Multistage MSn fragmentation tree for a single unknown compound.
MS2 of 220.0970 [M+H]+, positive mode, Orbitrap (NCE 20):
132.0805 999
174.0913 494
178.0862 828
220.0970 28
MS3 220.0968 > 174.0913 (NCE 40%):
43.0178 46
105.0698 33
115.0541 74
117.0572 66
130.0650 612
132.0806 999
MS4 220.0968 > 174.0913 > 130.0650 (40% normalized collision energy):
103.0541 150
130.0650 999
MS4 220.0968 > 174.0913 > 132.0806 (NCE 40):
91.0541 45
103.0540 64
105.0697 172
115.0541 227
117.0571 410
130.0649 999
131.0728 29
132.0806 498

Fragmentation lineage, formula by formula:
C12H14NO3+ -(CH2O2)-> C11H12NO+ -(C2H4O)-> C9H8N+
C12H14NO3+ -(CH2O2)-> C11H12NO+ -(C2H2O)-> C9H10N+
- Composition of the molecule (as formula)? C12H13NO3
- Structure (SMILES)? CC(=O)N1Cc2ccccc2CC1C(=O)O
